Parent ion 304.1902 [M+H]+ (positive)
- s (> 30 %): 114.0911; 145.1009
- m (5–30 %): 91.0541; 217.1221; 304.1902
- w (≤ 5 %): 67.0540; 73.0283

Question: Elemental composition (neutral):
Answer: C18H25NO3
Question: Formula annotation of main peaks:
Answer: 217.1221 C14H17O2+, 145.1009 C11H13+, 114.0911 C6H12NO+
Question: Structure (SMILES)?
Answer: O=C(OCCN1CCOCC1)C1(c2ccccc2)CCCC1
Question: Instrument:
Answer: Orbitrap ID-X
Question: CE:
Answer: 30% (normalized)
